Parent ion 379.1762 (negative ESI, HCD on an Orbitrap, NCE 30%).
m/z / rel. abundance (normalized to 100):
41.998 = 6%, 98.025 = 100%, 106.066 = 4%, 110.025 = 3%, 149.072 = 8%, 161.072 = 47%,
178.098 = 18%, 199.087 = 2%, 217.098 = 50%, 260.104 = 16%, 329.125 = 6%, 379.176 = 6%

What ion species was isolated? [M-H]-. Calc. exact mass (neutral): 380.1848. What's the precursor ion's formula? C21H23N4O3-. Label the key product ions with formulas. 260.104 C13H14N3O3-, 217.098 C12H13N2O2-, 178.098 C9H12N3O-, 161.072 C9H9N2O-, 98.025 C4H4NO2-. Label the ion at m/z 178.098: C9H12N3O-. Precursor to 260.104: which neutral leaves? C8H9N. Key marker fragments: 41.998 = cyanate. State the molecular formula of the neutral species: C21H24N4O3. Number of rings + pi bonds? 12. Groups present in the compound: amide, lactam, benzene ring, pyridine. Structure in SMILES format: O=C(CCNC(=O)C1CC(=O)N(Cc2ccccc2)C1)NCc1cccnc1.
